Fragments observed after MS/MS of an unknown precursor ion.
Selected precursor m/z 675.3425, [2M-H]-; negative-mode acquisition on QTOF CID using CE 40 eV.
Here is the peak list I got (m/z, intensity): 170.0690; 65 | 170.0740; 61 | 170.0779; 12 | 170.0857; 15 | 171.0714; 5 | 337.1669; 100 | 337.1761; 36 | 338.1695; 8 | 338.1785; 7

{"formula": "C19H22N4O2", "smiles": "O=C(Nc1cnc(-c2ccccc2)nc1)NC1CCOC(C2CC2)C1"}
